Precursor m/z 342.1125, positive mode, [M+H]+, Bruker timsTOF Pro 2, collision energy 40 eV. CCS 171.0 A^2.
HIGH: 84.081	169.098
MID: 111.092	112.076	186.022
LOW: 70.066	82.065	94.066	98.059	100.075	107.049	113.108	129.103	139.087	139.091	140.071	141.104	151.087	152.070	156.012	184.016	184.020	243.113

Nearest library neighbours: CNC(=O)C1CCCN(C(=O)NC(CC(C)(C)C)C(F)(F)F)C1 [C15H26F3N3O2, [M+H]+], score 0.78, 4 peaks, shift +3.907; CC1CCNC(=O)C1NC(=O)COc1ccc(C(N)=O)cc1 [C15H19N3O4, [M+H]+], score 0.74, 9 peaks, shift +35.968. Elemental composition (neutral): C14H19N3O5S. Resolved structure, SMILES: NS(=O)(=O)c1ccc(OCC(=O)NC2CCCCNC2=O)cc1. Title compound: N-(2-oxoazepan-3-yl)-2-(4-sulfamoylphenoxy)acetamide.
